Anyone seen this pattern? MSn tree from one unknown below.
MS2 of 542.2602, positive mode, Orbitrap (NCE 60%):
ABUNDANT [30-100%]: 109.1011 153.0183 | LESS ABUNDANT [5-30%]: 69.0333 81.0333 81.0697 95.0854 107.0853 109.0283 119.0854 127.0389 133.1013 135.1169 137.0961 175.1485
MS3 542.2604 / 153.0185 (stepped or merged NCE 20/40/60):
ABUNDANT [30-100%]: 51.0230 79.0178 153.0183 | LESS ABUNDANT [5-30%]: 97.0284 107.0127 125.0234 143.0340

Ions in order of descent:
C26H40NO11+, minus C19H35NO7 gives C7H5O4+
{"adduct": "[M+NH4]+", "formula": "C26H36O11", "smiles": "Oc1cc(C(=O)OCC2OC(OC(C)CCC3C(C)=CC(=O)CC3(C)C)C(O)C(O)C2O)cc(O)c1O"}
